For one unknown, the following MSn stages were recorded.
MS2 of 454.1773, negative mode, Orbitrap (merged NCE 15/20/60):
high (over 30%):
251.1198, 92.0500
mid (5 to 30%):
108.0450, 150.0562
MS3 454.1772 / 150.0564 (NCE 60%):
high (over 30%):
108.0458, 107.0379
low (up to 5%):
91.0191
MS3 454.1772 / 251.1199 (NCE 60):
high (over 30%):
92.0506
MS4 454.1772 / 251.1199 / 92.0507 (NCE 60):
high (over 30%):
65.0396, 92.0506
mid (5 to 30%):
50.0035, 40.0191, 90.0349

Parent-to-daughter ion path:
C27H24N3O4-, minus C19H16N2O2 gives C8H8NO2-
C27H24N3O4-, minus C11H9NO3 gives C16H15N2O-, minus C10H9NO gives C6H6N-
adduct	[M-H]-
formula	C27H25N3O4
smiles	CC(=O)N1CC(C(=O)N2c3ccccc3CCC2C(=O)Nc2ccccc2)Oc2ccccc21
name	1-(4-acetyl-3,4-dihydro-2H-1,4-benzoxazine-2-carbonyl)-N-phenyl-1,2,3,4-tetrahydroquinoline-2-carboxamide
